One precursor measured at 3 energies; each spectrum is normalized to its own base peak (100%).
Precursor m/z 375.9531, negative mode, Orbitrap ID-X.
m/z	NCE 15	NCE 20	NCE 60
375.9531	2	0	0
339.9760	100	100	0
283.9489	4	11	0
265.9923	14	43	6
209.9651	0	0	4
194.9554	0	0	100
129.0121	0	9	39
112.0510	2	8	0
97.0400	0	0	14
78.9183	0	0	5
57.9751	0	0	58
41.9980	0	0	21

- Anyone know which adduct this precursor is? [M+Cl]-
- Formula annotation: C12H12BrN3O2S
- In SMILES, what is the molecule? CCc1nnc(SCC(=O)Nc2cccc(Br)c2)o1
- What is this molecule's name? N-(3-bromophenyl)-2-[(5-ethyl-1,3,4-oxadiazol-2-yl)sulfanyl]acetamide
